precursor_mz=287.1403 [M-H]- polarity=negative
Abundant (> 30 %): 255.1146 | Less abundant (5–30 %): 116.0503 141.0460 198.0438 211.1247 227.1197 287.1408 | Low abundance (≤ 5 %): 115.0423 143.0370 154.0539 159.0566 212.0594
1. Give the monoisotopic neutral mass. 288.1474
2. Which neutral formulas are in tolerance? C7H22FN6O3P (+0.3 ppm), C16H20N2O3 (+0.6 ppm), C10H22F2N2O5 (-7.3 ppm); 21 CHNOPSFCl formulas within 10 ppm
3. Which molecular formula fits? C16H20N2O3
4. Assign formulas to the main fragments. 255.1146 C15H15N2O2-, 227.1197 C14H15N2O-, 198.0438 C11H6N2O2-, 141.0460 C9H5N2-, 116.0503 C8H6N-
5. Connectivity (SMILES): C(=O)(NC(CC(C)C)C(=O)OC)c1cc2ccccc2[nH]1
6. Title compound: methyl 2-[(1H-indol-2-yl)formamido]-4-methylpentanoate
7. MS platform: Bruker timsTOF Pro 2
8. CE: 20/40/60 eV combined
9. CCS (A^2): 177.2
